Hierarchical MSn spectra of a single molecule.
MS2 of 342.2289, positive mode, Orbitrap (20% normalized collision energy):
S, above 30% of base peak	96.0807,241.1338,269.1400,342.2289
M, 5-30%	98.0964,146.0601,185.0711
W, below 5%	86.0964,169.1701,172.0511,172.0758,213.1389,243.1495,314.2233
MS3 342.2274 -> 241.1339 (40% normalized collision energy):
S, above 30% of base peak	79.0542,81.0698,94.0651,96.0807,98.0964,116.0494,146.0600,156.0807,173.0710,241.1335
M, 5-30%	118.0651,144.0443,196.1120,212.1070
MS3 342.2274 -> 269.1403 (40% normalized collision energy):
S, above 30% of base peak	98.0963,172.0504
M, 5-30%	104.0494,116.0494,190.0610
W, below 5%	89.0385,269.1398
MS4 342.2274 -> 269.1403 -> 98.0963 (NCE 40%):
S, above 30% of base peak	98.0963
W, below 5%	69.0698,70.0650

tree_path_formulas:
C19H28N5O+ -(C4H11N)-> C15H17N4O+ -(C9H5N3O)-> C6H12N+
Q: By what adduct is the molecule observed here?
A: [M+H]+
Q: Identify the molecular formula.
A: C19H27N5O
Q: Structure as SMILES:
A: CN(CC1CCN(C(=O)c2n[nH]nc2-c2ccccc2)CC1)C(C)C
